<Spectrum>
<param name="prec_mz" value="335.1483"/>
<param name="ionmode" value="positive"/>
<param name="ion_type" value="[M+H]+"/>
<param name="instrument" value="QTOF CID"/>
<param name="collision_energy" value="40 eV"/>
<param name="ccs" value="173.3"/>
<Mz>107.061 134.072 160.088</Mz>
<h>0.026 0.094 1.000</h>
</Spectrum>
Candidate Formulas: C12H23FN6S2 (+0.2 ppm), C16H24F2O3S (-1.2 ppm), C17H17F3N4 (+1.5 ppm); 57 CHNOPSFCl formulas within 10 ppm
Formula: C17H17F3N4
Smiles: Cc1cc(C)n2cc(CNc3ccccc3CC(F)(F)F)nc2n1
